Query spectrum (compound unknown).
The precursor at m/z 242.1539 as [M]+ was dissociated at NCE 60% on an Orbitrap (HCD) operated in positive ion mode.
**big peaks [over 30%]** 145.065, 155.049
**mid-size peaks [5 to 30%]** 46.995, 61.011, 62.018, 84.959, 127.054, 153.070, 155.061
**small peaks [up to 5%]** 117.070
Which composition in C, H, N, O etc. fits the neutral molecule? C16H20NO+. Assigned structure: C[N+](C)(C)CCC(=O)c1ccc2ccccc2c1. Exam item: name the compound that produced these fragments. beta-NETA.
